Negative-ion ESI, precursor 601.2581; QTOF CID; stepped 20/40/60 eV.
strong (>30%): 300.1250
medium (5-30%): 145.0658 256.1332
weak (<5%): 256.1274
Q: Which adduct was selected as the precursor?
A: [2M-H]-
Q: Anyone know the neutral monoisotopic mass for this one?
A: 301.1314
Q: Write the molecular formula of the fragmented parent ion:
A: C34H37N2O8-
Q: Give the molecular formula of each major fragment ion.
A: 300.1250 C17H18NO4-; 256.1332 C16H18NO2-; 145.0658 C10H9O-
Q: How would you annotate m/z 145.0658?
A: C10H9O-
Q: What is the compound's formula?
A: C17H19NO4
Q: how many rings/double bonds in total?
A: 9
Q: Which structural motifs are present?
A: carboxylic acid; amide; benzene ring; pyrrolidine; furan
Q: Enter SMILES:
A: Cc1c(C(=O)N2CCC(C)(C(=O)O)C2)oc2c(C)cccc12
